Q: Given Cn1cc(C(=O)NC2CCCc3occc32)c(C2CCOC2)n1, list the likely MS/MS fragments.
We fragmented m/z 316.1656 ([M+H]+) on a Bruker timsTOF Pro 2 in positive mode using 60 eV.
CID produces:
+++, >30% | 121.065 [C8H9O+], 77.038 [C6H5+], 91.054 [C7H7+], 103.054 [C8H7+]
++, 5-30% | 93.070 [C7H9+], 95.058, 80.049 [C5H6N+], 133.078 [C8H9N2+], 79.044 [C5H5N+], 79.054 [C6H7+], 81.031, 92.052 [C6H6N+]
Ion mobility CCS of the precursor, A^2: 176.0
